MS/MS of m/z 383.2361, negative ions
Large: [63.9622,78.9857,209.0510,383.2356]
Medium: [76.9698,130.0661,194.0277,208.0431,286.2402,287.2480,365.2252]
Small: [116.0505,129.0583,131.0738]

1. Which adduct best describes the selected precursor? [M-H]-
2. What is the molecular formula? C20H36N2O3S
3. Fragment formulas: 365.2252 C20H33N2O2S-; 287.2480 C19H31N2-; 209.0510 C10H11NO2S-; 208.0431 C10H10NO2S-; 130.0661 C9H8N-; 78.9857 CH3O2S-; 76.9698 CHO2S-; 63.9622 O2S-
4. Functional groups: alcohol; tertiary amine; aniline nitrogen; sulfonamide; benzene ring
5. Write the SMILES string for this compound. CCCCCCCN(CC)CCCC(O)c1ccc(NS(C)(=O)=O)cc1
6. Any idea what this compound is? Ibutilide
7. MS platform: Orbitrap ID-X, MSn scans merged into one pseudo-MS2
8. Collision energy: merged NCE 20/40/45/60
